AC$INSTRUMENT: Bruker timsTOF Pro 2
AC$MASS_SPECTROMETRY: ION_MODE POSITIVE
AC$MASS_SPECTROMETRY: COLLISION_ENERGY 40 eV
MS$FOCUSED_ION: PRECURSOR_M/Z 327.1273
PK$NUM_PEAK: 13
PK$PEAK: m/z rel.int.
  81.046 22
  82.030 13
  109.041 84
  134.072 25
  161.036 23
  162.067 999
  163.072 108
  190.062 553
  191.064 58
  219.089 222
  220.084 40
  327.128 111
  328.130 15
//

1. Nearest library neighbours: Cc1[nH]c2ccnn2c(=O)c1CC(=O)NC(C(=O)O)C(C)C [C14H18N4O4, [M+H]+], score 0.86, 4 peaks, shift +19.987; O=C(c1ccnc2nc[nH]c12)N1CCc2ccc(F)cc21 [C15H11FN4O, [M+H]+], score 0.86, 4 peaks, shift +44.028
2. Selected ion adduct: [M+H]+
3. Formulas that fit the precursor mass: C14H16F2N4O3 (+3.0 ppm), C11H20ClF5N2O (+4.9 ppm), C19H16F2N2O (-9.3 ppm); 50 CHNOPSFCl formulas within 10 ppm
4. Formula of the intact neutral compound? C14H16F2N4O3
5. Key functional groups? amide; methoxy; imidazole
6. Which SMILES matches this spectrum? COc1ccc2nc(C)c(C(=O)N3CC(OCC(F)F)C3)n2n1
